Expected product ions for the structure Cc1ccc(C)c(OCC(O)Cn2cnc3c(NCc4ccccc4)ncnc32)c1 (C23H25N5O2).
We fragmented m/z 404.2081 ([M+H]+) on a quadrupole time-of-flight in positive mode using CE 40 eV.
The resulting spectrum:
{"ms2": {"91.055": [1000, "C7H7+"], "192.088": [57, "C8H10N5O+"], "226.109": [64, "C12H12N5+"], "238.109": [165, "C13H12N5+"], "239.117": 355, "266.140": [157, "C15H16N5+"], "282.135": [80, "C15H16N5O+"], "404.208": [169, "C23H26N5O2+"]}}
